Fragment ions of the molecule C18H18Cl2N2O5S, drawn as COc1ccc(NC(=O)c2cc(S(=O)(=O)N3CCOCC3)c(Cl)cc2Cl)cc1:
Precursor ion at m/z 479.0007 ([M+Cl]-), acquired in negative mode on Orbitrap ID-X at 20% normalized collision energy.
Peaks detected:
above 30% of base peak	443.024
5-30%	208.923, 293.977
below 5%	64.970
